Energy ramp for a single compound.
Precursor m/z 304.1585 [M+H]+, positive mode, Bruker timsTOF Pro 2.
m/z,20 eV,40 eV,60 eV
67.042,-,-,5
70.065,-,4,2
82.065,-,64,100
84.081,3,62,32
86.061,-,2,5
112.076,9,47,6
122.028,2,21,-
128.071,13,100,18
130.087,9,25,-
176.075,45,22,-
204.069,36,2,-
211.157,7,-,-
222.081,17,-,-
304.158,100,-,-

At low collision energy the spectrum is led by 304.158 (C14H26NO4S+); at high energy, 82.065 (C5H8N+) takes over.
FRAGMENTS: 222.081 C8H16NO4S+, 204.069 C8H14NO3S+, 176.075 C7H14NO2S+, 130.087 C6H12NO2+, 128.071 C6H10NO2+, 122.028 C3H8NO2S+, 112.076 C6H10NO+, 84.081 C5H10N+
FORMULA: C14H25NO4S
SMILES: CCS(=O)(=O)N1CCC(C(=O)OC2CCCCC2)CC1
